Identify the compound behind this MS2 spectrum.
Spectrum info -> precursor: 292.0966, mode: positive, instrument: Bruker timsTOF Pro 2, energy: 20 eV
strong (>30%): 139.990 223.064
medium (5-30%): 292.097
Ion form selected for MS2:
[M+H]+
Anyone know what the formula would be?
C13H14ClN5O
Which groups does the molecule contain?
amide; pyridine; piperidine; aryl chloride
Structure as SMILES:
O=C(c1ccncc1Cl)N1CCCC(n2ccnn2)C1
